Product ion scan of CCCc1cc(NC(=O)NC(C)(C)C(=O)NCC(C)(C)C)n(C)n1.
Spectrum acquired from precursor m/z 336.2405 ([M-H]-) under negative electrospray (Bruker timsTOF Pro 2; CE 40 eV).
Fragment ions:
strong (>30%): 197.1297 [C10H17N2O2-] 171.1502 [C9H19N2O-] 138.1039 [C7H12N3-] 123.0802 [C8H11O-]
medium (5-30%): 182.1062 154.1235 [C9H16NO-] 136.0873 [C7H10N3-]
weak (<5%): 155.1189 [C8H15N2O-] 86.0976 [C5H12N-]
CCS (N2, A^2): 193.3
